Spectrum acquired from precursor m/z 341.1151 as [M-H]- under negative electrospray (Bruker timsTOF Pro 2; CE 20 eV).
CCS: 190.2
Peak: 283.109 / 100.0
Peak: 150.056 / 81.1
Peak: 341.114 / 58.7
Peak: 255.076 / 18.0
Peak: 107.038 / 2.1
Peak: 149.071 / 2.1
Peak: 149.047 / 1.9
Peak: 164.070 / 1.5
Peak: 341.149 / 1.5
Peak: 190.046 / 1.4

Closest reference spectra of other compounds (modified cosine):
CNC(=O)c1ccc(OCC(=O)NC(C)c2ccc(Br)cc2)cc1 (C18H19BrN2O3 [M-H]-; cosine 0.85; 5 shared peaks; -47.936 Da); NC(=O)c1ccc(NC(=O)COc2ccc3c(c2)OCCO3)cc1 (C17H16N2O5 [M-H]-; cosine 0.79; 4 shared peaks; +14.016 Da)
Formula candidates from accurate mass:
C14H14F4N6 (+2.2 ppm), C18H18N2O5 (+2.4 ppm), C11H16ClFN10 (-2.4 ppm), C17H19N4O2P (-6.4 ppm), C18H21ClF2O2 (+7.5 ppm); 75 CHNOPSFCl formulas within 10 ppm
Based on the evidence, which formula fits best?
C18H18N2O5
If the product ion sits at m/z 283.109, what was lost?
C2H2O2
How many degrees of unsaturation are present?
11
Propose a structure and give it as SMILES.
CC(=O)Nc1ccc(OCC(=O)Nc2ccc3c(c2)OCCO3)cc1
Record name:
N-(2,3-dihydro-1,4-benzodioxin-6-yl)-2-(4-acetamidophenoxy)acetamide
